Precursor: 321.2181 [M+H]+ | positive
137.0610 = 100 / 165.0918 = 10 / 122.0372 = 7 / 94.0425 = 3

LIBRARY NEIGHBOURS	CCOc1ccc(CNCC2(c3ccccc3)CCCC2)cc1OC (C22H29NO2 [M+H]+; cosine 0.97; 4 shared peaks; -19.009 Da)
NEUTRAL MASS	320.2100
CANDIDATE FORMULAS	C15H29FN2O4 (-1.0 ppm), C18H28N2O3 (+2.6 ppm), C17H33ClO3 (-3.1 ppm), C11H25FN8O2 (+7.4 ppm), C18H31ClF2 (+8.1 ppm); 15 CHNOPSFCl formulas within 10 ppm
FORMULA	C18H28N2O3
PRECURSOR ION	C18H29N2O3+
FRAGMENTS	165.0918 C10H13O2+; 137.0610 C8H9O2+; 122.0372 C7H6O2+
SMILES	CCOc1ccc(CNCC2CN(C3CC3)CCO2)cc1OC
INSTRUMENT	Bruker timsTOF Pro 2
COLLISION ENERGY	40 eV
CCS	182.9
